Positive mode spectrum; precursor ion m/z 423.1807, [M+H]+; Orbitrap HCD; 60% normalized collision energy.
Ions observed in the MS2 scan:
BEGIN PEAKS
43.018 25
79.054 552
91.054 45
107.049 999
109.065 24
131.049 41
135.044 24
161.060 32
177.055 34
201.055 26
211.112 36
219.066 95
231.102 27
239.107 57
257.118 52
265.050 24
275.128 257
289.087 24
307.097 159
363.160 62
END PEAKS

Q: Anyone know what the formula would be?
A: C25H26O6
Q: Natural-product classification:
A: Shikimates and Phenylpropanoids / Coumarins
Q: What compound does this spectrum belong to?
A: 3-[(7S,8S)-5-hydroxy-2,2,7,8-tetramethyl-6-oxo-7,8-dihydropyrano[3,2-g]chromen-10-yl]-3-phenylpropanoic acid
Q: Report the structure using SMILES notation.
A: CC1Oc2c(c(O)c3c(c2C(CC(=O)O)c2ccccc2)OC(C)(C)C=C3)C(=O)C1C
